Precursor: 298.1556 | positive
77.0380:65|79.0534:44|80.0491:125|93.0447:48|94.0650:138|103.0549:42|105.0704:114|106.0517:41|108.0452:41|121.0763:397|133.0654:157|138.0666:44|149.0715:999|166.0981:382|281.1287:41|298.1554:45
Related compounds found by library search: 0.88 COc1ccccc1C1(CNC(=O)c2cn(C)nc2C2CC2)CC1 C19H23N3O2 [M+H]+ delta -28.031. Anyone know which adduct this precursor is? [M+H]+. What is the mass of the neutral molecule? 297.1477. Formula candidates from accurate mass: C17H19N3O2 (+2.0 ppm), C14H23ClF3N (+4.1 ppm), C9H24ClN7S (-6.5 ppm), C10H16FN9O (+7.2 ppm); 22 CHNOPSFCl formulas within 10 ppm. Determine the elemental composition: C17H19N3O2. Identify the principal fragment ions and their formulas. 166.0981 C8H12N3O+; 149.0715 C8H9N2O+; 121.0763 C7H9N2+. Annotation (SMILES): Cn1cc(C(=O)NC2c3ccccc3CC2O)c(C2CC2)n1. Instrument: Bruker timsTOF Pro 2. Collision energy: stepped 20/40/60 eV. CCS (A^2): 168.7.
